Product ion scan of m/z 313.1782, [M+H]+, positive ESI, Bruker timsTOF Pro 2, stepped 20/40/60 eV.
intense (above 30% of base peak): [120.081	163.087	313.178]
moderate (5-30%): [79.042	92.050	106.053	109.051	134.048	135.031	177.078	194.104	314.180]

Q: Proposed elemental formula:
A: C16H20N6O
Q: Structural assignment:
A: c1cnccc1C(CC)NC(=O)Nc1nn(C(C)C)cc1C#N
